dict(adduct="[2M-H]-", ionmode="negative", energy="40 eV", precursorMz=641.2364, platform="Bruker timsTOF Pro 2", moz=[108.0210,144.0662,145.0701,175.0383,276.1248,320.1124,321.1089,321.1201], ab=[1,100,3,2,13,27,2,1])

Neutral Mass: 321.1212
Formula: C16H19NO6
Fragments: 320.1124 C16H18NO6-, 276.1248 C15H18NO4-, 144.0662 C6H10NO3-
Smiles: CC1Oc2ccccc2OC1C(=O)N1CCOCC1CC(=O)O
